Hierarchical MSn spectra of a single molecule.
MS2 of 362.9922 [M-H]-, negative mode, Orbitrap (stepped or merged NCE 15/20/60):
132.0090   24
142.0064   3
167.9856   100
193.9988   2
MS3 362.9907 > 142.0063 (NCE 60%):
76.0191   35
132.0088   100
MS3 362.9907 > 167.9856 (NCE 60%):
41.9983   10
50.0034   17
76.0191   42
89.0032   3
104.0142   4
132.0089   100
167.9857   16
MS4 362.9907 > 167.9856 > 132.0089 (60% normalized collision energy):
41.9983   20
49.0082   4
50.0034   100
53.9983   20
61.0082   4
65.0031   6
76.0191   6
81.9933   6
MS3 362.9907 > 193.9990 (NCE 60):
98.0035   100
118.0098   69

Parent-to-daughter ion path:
C14H8Cl2F3N2O2- -(C8H3ClF3NO)-> C6H5ClNO-
C14H8Cl2F3N2O2- -(C7H5ClF3N)-> C7H3ClNO2- -(ClH)-> C7H2NO2-
C14H8Cl2F3N2O2- -(C7H4ClNO2)-> C7H4ClF3N-
Provide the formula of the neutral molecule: C14H9Cl2F3N2O2
Which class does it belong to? N-phenylureas
Elucidated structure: O=C(Nc1cc(Cl)ccc1O)Nc1cc(C(F)(F)F)ccc1Cl
